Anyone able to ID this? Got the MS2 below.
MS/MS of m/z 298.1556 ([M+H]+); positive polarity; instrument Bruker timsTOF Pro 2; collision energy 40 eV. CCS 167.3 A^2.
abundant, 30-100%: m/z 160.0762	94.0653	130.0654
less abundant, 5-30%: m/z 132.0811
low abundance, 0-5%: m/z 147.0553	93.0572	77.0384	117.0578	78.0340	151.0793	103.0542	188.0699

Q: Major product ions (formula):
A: 160.0762 C10H10NO+; 132.0811 C9H10N+; 130.0654 C9H8N+; 94.0653 C6H8N+; 93.0572 C6H7N+
Q: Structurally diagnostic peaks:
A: 130.0654 = indolylmethyl (quinolinium); 77.0384 = phenyl
Q: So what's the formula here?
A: C17H19N3O2
Q: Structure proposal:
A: c1c[nH]c(CCNC(=O)Cc2c[nH]c3cccc(OC)c23)c1
